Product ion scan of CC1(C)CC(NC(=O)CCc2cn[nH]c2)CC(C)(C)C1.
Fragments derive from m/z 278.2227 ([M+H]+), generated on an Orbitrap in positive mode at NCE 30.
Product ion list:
strong, 30-100%: 83.0851; 123.0549; 140.0815; 278.2231
medium, 5-30%: 57.0696; 69.0695; 81.0443; 95.0600
weak, 0-5%: 55.0540; 97.1008; 156.1743
